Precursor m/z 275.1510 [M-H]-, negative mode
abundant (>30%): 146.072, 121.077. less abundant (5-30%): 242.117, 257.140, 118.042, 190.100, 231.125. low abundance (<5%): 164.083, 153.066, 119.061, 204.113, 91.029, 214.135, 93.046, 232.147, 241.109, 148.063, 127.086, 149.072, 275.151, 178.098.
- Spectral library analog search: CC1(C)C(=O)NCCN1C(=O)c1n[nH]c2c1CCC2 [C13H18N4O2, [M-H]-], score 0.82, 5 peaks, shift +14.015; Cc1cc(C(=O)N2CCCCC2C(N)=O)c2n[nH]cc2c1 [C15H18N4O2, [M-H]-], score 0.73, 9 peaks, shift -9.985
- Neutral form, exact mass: 276.1586
- From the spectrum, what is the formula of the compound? C14H20N4O2
- Exercise: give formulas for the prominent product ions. 257.140 C14H17N4O-, 242.117 C13H14N4O-, 231.125 C12H15N4O-, 190.100 C10H12N3O-, 164.083 C8H10N3O-, 146.072 C8H8N3-, 121.077 C7H9N2-, 118.042 C6H4N3-
- rdbe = 7
- Detected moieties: amide; lactam; piperazine; pyrazole
- Give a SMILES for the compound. CC1(C)C(=O)NCCN1C(=O)c1[nH]nc2c1CCCC2
- What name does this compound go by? 3,3-dimethyl-4-(4,5,6,7-tetrahydro-2H-indazole-3-carbonyl)piperazin-2-one
- Instrument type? Bruker timsTOF Pro 2
- Collision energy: 40 eV
- CCS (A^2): 169.6
